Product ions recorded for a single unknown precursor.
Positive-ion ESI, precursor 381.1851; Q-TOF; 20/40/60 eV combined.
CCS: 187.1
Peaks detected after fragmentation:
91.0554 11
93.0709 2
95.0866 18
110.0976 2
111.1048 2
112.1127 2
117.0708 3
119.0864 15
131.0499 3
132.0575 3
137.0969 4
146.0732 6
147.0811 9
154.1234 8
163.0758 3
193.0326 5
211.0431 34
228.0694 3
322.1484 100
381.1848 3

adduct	[M+H]+
formula	C19H28N2O4S
groups	amide, sulfonamide, benzene ring
smiles	CC1(C)Cc2cccc(S(=O)(=O)NC(CC(N)=O)C3CCCCC3)c2O1
name	3-cyclohexyl-3-(2,2-dimethyl-2,3-dihydro-1-benzofuran-7-sulfonamido)propanamide
